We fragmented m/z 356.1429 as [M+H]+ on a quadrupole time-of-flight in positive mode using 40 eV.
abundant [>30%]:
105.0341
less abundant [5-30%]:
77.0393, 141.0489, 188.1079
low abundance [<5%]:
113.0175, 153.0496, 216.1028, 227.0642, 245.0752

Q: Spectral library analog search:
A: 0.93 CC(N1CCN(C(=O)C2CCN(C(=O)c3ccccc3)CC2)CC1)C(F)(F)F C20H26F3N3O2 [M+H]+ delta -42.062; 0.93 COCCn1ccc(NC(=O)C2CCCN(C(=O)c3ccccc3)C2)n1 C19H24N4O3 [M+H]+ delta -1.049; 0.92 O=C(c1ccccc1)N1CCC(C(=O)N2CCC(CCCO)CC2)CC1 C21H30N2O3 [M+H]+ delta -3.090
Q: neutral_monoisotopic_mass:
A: 355.1354
Q: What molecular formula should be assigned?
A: C19H21N3O2S
Q: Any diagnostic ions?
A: 105.0341 = benzoyl, 77.0393 = phenyl
Q: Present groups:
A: amide; benzene ring; piperidine; thiazole
Q: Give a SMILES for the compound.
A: O=C(Nc1nc(C2CC2)cs1)C1CCCN(C(=O)c2ccccc2)C1
Q: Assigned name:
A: 1-benzoyl-N-(4-cyclopropyl-1,3-thiazol-2-yl)piperidine-3-carboxamide
